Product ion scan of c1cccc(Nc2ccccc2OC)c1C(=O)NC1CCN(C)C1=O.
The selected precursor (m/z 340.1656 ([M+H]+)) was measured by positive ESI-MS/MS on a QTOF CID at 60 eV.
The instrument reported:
strong (>30%): 211.0631 [C13H9NO2+] 183.0684 [C12H9NO+] 154.0654 [C11H8N+]
medium (5-30%): 182.0606 [C12H8NO+] 155.0729 [C11H9N+] 129.0577 [C9H7N+]
weak (<5%): 167.0731 [C12H9N+]
